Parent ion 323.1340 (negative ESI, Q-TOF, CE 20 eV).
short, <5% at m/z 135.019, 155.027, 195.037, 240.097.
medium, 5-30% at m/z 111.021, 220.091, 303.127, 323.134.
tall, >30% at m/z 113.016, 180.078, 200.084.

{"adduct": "[M-H]-", "fragments": "220.091 C8H12F2N3O2-; 200.084 C8H11FN3O2-; 180.078 C8H10N3O2-", "formula": "C12H19F3N4O3", "smiles": "CN(C)C(=O)CN(CC(=O)NC(=O)NC1CC1)CC(F)(F)F"}
